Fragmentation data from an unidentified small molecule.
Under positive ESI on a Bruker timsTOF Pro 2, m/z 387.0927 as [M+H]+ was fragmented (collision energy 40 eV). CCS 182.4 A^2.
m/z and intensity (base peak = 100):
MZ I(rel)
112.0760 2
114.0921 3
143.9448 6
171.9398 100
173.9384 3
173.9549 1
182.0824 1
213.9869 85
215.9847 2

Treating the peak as [M+H]+ leaves a neutral of 387.0927 - 1.0073 = 386.0854 Da.
Allowing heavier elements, C16H23BrN2O4 fits at +3.4 ppm (RDBE 6).
Major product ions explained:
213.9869 C8H9BrNO+, loss of C8H15NO3
171.9398 C5H3BrNO+, loss of C11H21NO3
143.9448 C4H3BrN+, loss of C12H21NO4
Candidate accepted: CC(C)n1cc(Br)cc1C(=O)N(CCC(=O)O)CC1CCCO1, C16H23BrN2O4.
